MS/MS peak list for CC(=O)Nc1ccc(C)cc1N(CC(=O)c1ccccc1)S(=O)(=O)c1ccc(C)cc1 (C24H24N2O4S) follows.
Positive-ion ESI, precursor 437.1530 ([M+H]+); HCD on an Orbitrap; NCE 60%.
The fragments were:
[108.0805,6%] C7H10N+ | [135.0915,100%] C8H11N2+ | [159.0916,31%] C10H11N2+ | [161.0709,4%] C9H9N2O+ | [177.1023,17%] C10H13N2O+ | [211.1232,3%] C14H15N2+ | [221.1077,9%] C15H13N2+ | [235.1230,5%] C16H15N2+ | [249.1024,3%] C16H13N2O+
